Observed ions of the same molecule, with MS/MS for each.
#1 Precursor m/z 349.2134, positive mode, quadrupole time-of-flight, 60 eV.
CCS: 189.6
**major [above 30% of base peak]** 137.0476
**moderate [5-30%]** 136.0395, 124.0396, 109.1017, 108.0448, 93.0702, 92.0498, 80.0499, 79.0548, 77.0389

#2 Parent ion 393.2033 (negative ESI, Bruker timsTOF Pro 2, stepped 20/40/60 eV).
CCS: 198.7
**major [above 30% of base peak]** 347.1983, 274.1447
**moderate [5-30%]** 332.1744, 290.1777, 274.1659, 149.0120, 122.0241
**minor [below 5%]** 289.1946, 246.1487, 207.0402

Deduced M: 348.2061 from 349.2134 as [M+H]+, 348.2051 from 393.2033 as [M+HCOO]-.
Question: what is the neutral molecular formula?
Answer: C19H28N2O4
Question: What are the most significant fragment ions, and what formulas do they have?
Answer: from the [M+H]+ precursor, 137.0476 C7H7NO2+, 109.1017 C8H13+, 108.0448 C6H6NO+, 93.0702 C7H9+, 80.0499 C5H6N+
Question: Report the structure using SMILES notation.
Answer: COc1ccc(NC(=O)CC(C)C2CCCCC2)cc1OCC(N)=O
